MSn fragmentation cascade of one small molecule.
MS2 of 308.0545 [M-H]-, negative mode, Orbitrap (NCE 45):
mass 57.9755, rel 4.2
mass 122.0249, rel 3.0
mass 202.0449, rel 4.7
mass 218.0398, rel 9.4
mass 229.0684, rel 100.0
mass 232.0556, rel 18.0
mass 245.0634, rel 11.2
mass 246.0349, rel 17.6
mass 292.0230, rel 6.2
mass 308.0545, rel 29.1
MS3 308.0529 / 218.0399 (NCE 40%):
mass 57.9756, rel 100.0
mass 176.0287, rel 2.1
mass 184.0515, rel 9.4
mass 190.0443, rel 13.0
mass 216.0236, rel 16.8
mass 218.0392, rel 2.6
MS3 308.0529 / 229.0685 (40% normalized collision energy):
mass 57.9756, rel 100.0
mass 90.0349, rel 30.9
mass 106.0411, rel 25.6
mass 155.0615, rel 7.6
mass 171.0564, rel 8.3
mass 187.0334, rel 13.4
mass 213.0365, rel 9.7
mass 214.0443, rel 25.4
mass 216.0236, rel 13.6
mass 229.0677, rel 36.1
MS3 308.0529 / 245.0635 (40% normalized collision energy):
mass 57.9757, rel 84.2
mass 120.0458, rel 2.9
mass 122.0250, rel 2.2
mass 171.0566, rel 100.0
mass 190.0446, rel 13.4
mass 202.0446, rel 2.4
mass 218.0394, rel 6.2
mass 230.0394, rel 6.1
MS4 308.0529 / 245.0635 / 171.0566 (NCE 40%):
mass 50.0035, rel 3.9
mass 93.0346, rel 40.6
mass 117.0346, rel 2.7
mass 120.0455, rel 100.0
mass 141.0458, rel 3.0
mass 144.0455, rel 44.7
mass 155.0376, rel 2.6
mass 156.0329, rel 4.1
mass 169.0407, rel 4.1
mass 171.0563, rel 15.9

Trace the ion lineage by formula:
C13H14N3O2S2-, minus C3H6OS gives C10H8N3OS-
C13H14N3O2S2-, minus CH3O2S gives C12H11N3S-
C13H14N3O2S2-, minus CH3OS gives C12H11N3OS-
What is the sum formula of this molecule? C13H15N3O2S2. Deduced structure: CSc1ncc(C)c(Nc2ccc(S(C)(=O)=O)cc2)n1.
